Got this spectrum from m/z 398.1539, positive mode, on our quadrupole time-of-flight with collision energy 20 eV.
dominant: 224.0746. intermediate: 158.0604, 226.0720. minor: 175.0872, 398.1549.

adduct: [M+H]+
formula: C21H23N3O3S
precursor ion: C21H24N3O3S+
fragments: 224.0746 C11H14NO2S+; 175.0872 C10H11N2O+; 158.0604 C10H8NO+
rdbe: 12
smiles: Cc1[nH]c2ccccc2c1C(=O)NC(C)c1ccc(N2CCCS2(=O)=O)cc1
